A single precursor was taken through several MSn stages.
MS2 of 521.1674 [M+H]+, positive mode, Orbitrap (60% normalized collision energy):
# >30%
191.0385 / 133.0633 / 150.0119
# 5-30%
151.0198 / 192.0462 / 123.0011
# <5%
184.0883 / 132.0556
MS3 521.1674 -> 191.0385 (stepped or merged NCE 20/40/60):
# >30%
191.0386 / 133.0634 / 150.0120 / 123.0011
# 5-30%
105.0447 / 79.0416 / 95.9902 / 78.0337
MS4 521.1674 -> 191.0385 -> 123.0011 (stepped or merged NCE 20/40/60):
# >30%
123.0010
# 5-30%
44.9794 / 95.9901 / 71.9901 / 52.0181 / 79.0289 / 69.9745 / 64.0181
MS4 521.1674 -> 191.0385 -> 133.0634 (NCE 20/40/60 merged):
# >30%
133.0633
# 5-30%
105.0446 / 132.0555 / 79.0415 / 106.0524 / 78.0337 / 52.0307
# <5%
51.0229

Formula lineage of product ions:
C27H29N4O3S2+ -(C19H22O3S)-> C8H7N4S+
1. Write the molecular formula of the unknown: C27H28N4O3S2
2. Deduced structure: Cc1cc(OCc2nnc(SC3CCCC3)n2-c2cccnc2)ccc1-c1ccc(S(C)(=O)=O)cc1
